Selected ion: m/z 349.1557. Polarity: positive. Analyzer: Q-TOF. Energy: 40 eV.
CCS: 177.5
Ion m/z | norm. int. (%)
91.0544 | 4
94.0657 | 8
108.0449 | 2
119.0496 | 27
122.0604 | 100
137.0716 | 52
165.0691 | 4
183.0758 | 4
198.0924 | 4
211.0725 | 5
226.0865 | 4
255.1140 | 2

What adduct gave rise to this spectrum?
[M+H]+
Give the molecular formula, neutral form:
C21H20N2O3
Resolved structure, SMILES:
COc1ccc(CNC(=O)c2ccccc2COc2ccccc2)cn1
